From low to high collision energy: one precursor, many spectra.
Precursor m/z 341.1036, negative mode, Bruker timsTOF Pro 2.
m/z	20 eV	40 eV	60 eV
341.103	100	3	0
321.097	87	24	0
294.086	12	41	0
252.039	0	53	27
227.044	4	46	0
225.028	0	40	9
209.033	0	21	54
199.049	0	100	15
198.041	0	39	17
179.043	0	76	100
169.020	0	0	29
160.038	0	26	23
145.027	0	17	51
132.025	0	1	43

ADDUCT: [M-H]-
FORMULA: C15H14F4N4O
SMILES: C1(C(=O)Nc2cnn(-c3ccc(C(F)(F)F)cc3)c2)CC(F)CN1
